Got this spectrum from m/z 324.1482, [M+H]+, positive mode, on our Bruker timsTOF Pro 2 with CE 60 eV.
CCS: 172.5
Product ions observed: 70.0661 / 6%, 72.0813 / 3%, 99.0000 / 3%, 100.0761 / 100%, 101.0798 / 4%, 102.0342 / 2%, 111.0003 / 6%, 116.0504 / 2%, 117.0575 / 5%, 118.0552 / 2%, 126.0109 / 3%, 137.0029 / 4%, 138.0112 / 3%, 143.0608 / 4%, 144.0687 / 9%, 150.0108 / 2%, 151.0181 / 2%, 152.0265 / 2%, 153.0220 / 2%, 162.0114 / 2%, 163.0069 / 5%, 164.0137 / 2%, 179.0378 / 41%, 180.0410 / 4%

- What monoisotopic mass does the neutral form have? 323.1401
- Precursor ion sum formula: C16H23ClN3O2+
- Key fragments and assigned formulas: 179.0378 C9H8ClN2+, 163.0069 C8H4ClN2+, 144.0687 C9H8N2+, 143.0608 C9H7N2+, 100.0761 C5H10NO+, 70.0661 C4H8N+
- Looking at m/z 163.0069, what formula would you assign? C8H4ClN2+
- For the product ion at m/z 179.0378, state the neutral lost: C7H15NO2
- Which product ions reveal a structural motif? 100.0761 = methylene-morpholinium
- Top-ranked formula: C16H22ClN3O2
- How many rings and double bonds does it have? 7
- List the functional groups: methoxy, tertiary amine, benzene ring, morpholine, imidazole, aryl chloride
- Best-matching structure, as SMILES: COCCC1COCCN1Cc1nc2ccc(Cl)cc2n1C
